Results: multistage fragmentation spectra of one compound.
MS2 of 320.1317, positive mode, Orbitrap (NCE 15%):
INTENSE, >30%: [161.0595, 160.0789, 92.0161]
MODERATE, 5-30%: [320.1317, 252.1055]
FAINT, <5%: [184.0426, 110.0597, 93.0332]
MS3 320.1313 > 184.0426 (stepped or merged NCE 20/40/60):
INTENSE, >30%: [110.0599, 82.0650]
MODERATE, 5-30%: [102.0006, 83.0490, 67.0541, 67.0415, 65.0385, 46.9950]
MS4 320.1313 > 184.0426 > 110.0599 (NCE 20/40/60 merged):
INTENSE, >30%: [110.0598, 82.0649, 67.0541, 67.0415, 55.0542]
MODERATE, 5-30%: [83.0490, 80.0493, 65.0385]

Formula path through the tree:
C17H22NO3S+ -(C9H12O)-> C8H10NO2S+ -(C2H2OS)-> C6H8NO+
- Adduct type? [M+H]+
- what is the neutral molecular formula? C17H21NO3S
- Canonical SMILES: O=C(CSC1CCCC1)NCC(c1ccco1)c1ccco1
